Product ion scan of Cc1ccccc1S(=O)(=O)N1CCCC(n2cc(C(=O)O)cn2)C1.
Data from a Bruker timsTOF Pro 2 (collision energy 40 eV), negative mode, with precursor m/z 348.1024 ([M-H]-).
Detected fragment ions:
64.9704 24 HO2S-
67.0313 128 C3H3N2-
91.0557 259 C7H7-
94.0660 147
106.0666 21 C7H8N-
107.0505 25
121.0769 96 C7H9N2-
137.0066 192 C7H5OS-
154.0093 59
155.0173 999 C7H7O2S-
170.0279 329 C7H8NO2S-
196.0439 23 C9H10NO2S-
214.0657 113 C8H12N3O2S-
236.0764 21 C12H14NO2S-
238.0908 103 C12H16NO2S-
304.1146 84 C15H18N3O2S-
Ion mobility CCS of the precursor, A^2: 176.4
